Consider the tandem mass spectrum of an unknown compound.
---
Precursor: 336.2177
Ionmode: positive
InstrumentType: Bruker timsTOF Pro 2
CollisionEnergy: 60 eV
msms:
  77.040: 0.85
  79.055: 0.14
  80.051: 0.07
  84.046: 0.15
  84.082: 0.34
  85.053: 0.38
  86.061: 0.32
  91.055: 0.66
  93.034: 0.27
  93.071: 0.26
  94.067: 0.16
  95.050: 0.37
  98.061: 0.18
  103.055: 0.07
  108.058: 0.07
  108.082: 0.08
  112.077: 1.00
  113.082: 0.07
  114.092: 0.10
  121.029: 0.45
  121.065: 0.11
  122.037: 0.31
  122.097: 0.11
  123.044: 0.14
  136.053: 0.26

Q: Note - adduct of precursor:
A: [M+H]+
Q: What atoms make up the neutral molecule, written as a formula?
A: C19H29NO4
Q: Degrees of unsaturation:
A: 6
Q: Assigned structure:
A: COc1ccccc1OCCN1CCOCC1C1CCCC1OC
Q: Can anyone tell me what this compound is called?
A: 3-(2-methoxycyclopentyl)-4-[2-(2-methoxyphenoxy)ethyl]morpholine
